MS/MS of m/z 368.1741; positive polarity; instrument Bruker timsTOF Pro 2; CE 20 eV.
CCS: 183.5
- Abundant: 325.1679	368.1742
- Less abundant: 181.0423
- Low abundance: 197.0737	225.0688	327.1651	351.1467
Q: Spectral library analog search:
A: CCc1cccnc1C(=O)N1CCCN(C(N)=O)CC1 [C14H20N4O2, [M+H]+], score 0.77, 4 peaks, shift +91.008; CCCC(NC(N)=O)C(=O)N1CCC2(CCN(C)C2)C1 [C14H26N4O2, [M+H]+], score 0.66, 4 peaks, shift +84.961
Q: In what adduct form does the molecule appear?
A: [M+H]+
Q: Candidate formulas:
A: C10H26N9O2PS (+0.1 ppm), C18H26ClN3O3 (+1.5 ppm), C16H25ClF3N3O (+8.2 ppm); 57 CHNOPSFCl formulas within 10 ppm
Q: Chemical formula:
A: C18H26ClN3O3
Q: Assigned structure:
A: NC(=O)N1CCCN(Cc2cc(Cl)ccc2OCC2CCCO2)CC1
